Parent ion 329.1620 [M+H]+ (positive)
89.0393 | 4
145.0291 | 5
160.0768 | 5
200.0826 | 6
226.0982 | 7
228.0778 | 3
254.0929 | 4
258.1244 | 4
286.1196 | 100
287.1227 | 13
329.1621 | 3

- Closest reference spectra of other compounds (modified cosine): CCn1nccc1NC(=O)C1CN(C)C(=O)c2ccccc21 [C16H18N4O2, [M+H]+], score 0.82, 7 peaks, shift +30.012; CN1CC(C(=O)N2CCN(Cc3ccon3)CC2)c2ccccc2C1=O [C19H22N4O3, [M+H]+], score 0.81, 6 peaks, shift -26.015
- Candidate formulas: C10H20N10OS (+1.5 ppm), C17H20N4O3 (+3.6 ppm), C16H24O7 (+7.7 ppm); 42 CHNOPSFCl formulas within 10 ppm
- Candidate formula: C17H20N4O3
- What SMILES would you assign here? COCCn1ccc(NC(=O)C2CN(C)C(=O)c3ccccc32)n1
- Which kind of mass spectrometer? Bruker timsTOF Pro 2
- Energy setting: 20/40/60 eV combined
- CCS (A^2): 175.8
